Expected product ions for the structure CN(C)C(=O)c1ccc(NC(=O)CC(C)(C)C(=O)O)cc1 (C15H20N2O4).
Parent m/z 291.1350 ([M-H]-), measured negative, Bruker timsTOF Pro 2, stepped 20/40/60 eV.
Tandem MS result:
strong (>30%): 163.0879 [C9H11N2O-]
medium (5-30%): 291.1350 [C15H19N2O4-] 148.0640 [C8H8N2O-] 91.0426 [C6H5N-] 127.0397 [C6H7O3-] 119.0373 [C7H5NO-] 273.1241 [C15H17N2O3-]
weak (<5%): 147.0562 [C8H7N2O-] 247.1453 [C14H19N2O2-]
Ion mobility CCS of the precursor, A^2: 177.5
